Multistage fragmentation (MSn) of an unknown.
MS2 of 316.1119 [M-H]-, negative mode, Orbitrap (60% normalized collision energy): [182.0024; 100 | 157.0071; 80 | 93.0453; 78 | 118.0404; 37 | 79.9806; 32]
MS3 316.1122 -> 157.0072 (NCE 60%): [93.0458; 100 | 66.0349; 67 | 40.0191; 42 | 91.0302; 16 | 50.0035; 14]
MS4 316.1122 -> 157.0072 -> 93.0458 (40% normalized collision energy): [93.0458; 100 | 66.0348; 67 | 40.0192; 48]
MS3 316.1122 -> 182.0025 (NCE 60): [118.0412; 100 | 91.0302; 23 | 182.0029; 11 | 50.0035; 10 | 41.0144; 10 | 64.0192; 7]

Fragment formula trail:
C16H18N3O2S- -(C11H13N)-> C5H5N2O2S- -(O2S)-> C5H5N2-
{"formula": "C16H19N3O2S", "smiles": "NS(=O)(=O)c1cccnc1NCC1(c2ccccc2)CCC1"}
